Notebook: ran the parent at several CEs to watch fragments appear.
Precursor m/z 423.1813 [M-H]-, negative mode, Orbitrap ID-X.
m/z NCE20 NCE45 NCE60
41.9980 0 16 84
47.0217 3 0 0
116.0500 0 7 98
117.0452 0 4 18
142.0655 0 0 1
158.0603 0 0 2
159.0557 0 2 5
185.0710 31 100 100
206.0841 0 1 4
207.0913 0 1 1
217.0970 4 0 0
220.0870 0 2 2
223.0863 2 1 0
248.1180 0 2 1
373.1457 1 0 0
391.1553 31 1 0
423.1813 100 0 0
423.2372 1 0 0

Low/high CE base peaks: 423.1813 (C26H23N4O2-) / 185.0710 (C11H9N2O-).
FORMULA: C26H24N4O2
SMILES: COCCn1c(C(=O)NC(c2ccccc2)c2nc3ccccc3[nH]2)cc2ccccc21
